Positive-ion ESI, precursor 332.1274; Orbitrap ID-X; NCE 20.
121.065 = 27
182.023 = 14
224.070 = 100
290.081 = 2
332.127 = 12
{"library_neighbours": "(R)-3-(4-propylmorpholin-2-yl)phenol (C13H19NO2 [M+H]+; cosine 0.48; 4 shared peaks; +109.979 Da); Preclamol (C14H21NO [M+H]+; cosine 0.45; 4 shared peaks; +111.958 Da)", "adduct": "[M+H]+", "formula": "C16H18ClN5O", "fragments": "224.070 C9H11ClN5+, 182.023 C6H5ClN5+, 121.065 C8H9O+", "diagnostic_ions": "121.065 = methoxybenzyl", "rdbe": "10", "smiles": "COc1ccc(CNc2nc(Cl)nc3c2ncn3C(C)C)cc1"}
